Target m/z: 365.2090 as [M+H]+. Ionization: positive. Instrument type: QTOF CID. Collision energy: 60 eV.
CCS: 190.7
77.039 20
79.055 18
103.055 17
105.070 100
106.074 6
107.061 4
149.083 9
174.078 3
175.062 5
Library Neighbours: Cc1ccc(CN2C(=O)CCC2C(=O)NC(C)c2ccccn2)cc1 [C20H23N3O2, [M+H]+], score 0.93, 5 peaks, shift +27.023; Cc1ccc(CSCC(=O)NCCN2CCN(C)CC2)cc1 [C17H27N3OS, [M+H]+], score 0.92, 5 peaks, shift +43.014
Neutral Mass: 364.2012
Candidate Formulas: C20H24N6O (+1.5 ppm), C24H28O3 (-5.8 ppm), C21H29FO4 (-9.0 ppm); 43 CHNOPSFCl formulas within 10 ppm
Formula: C20H24N6O
Diagnostic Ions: 77.039 = phenyl
Rdbe: 12
Smiles: Cc1cccc(CN2CCN(C(=O)c3nc4nc(C)cc(C)n4n3)CC2)c1
